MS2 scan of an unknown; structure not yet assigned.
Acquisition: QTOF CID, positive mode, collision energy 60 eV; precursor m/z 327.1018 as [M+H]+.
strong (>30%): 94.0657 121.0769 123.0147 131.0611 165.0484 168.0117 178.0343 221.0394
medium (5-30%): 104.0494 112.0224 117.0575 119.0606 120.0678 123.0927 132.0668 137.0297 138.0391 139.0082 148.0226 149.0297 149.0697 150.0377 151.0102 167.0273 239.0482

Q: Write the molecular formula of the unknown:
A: C14H18N2O5S
Q: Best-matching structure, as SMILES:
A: O=C(O)c1csc(C2CCN(C(=O)OC3CCOC3)CC2)n1
